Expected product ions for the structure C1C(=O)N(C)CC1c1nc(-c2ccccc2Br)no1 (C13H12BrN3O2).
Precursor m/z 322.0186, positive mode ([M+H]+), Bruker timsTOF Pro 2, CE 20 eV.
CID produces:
peak_list = [(98.0605, 100), (126.0554, 31), (196.9710, 12), (322.0190, 25)]
